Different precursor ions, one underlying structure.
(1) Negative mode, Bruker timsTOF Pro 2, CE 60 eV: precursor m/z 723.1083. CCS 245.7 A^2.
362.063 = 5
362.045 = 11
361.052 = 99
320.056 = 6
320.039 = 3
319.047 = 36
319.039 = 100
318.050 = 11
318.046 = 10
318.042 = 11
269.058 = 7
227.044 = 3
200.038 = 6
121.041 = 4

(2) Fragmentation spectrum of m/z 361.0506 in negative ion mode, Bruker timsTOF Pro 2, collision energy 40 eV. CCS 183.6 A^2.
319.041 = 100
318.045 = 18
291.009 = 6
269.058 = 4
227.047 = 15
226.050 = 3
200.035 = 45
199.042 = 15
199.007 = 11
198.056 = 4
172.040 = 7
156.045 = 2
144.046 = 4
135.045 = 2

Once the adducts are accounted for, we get 362.0578 from 723.1083 as [2M-H]-; 362.0579 from 361.0506 as [M-H]-.
- Neutral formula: C16H14N2O6S
- Label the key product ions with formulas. from the [2M-H]- precursor, 319.039 C14H11N2O5S-, 200.038 C8H10NO3S-, 121.041 C6H5N2O-
- What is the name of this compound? N-(3-oxo-3,4-dihydro-2H-1,4-benzoxazin-6-yl)-2,3-dihydro-1,4-benzodioxine-6-sulfonamide
- Propose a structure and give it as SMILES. O=C1COc2ccc(NS(=O)(=O)c3ccc4c(c3)OCCO4)cc2N1
